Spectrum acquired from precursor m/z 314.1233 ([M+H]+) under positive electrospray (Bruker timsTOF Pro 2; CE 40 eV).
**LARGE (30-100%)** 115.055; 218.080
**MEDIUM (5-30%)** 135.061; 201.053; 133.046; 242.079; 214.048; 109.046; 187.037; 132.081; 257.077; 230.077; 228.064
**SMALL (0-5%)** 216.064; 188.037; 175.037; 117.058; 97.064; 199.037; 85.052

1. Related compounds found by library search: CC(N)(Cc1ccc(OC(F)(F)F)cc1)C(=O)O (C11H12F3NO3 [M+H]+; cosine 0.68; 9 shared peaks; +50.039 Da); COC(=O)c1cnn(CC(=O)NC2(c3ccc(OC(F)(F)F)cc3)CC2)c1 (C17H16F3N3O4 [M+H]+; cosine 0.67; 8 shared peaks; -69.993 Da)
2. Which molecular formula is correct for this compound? C13H14F3N5O
3. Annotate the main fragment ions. 230.077 C11H11F3NO+, 228.064 C11H9F3NO+, 218.080 C10H11F3NO+, 216.064 C10H9F3NO+, 214.048 C10H7F3NO+, 201.053 C10H8F3O+, 187.037 C9H6F3O+, 132.081 C9H10N+
4. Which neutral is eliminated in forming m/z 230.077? C2H4N4
5. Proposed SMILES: Cn1nnc(CNC2(c3cccc(OC(F)(F)F)c3)CC2)n1
